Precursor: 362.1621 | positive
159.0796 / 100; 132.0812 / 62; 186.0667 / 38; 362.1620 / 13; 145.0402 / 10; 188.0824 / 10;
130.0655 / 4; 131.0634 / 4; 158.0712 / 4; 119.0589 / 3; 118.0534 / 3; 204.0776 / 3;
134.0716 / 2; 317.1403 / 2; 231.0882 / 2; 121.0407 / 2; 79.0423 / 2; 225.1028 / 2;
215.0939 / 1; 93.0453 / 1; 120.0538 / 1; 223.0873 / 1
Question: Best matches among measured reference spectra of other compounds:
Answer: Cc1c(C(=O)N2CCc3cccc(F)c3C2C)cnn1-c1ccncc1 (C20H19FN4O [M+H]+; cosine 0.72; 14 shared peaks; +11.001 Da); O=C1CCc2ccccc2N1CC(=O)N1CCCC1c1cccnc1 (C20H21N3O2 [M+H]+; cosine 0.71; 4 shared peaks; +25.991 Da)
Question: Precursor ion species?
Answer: [M+H]+
Question: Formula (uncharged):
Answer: C20H19N5O2
Question: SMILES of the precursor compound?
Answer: Cc1c(C(=O)N2CCc3ccccc3C2C(N)=O)cnn1-c1ccncc1
Question: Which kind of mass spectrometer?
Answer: Bruker timsTOF Pro 2
Question: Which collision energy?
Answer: 40 eV
Question: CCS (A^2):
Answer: 195.2
